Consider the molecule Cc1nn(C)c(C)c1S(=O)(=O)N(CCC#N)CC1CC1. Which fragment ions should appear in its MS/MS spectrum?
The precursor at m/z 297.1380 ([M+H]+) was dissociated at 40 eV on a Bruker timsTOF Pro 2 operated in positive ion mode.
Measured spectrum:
82.065, 21 / 109.076, 168 / 110.084, 498 / 125.071, 142 / 173.038, 999 /
175.042, 103 / 202.065, 137
Collision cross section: 162.9
